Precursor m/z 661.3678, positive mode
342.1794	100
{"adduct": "[2M+Na]+", "formula": "C17H25N3O3", "instrument": "Bruker timsTOF Pro 2", "collision_energy": "stepped 20/40/60 eV", "ccs": "250.8"}
